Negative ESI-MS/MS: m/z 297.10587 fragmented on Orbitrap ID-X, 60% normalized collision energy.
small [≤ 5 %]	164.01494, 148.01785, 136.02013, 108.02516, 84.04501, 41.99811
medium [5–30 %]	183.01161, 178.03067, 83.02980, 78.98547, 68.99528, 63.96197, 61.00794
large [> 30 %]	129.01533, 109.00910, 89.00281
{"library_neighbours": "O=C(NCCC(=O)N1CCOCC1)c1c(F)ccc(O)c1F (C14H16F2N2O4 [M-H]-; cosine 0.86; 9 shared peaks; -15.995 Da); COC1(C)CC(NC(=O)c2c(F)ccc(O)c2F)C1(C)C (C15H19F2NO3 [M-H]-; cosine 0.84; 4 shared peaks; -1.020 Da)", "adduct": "[M-H]-", "formula": "C14H16F2N2O3", "rdbe": "7"}
